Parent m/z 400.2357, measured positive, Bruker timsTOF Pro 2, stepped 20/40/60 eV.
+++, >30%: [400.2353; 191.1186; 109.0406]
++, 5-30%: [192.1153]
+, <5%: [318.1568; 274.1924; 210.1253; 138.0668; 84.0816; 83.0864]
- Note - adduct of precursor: [M+H]+
- Calculate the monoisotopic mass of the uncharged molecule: 399.2270
- Precursor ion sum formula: C21H30N5O3+
- Looking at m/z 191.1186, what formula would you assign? C11H15N2O+
- So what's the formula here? C21H29N5O3
- Total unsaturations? 10
- Elucidated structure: Cc1cc(C(=O)N2CCC(n3ncc(C(=O)O)c3C)CC2)nn1C1CCCCC1
